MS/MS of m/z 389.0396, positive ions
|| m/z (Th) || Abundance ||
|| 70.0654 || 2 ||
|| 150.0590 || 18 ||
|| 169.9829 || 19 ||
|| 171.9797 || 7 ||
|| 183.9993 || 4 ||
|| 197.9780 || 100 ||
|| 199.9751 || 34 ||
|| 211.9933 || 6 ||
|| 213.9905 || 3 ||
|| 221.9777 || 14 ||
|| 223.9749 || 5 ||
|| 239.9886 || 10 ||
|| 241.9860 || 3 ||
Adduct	[M+H]+
Neutral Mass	388.0318
Candidate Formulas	C15H17ClN2O4S2 (+1.3 ppm), C17H8F3N4O2P (-3.5 ppm), C10H10Cl2F4N8 (-4.7 ppm), C11H10ClF5N6S (+6.9 ppm); 240 CHNOPSFCl formulas within 10 ppm
Formula	C15H17ClN2O4S2
Rdbe	8
Smiles	N1C(=O)C(CC(=O)N(C)C2CCS(=O)(=O)C2)Sc2ccc(Cl)cc21
Instrument	Bruker timsTOF Pro 2
Collision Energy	40 eV
Ccs	189.8
